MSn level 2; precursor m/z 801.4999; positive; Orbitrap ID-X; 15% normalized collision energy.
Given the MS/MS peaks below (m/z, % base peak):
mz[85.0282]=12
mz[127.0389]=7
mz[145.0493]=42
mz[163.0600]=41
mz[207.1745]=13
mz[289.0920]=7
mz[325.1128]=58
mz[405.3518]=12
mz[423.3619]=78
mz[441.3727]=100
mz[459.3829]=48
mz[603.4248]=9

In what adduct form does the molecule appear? [M+H]+
Anyone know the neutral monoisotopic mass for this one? 800.4922
Formula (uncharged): C42H72O14
Present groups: alcohol, glycoside, steroid-type tetracycle
Structure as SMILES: CC(CCC(OC1OC(CO)C(O)C(O)C1OC1OC(CO)C(O)C(O)C1O)C(C)(C)O)C1CCC2(C)C3CC=C4C(CCC(O)C4(C)C)C3(C)C(O)CC12C
Any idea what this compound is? Mogroside II-A
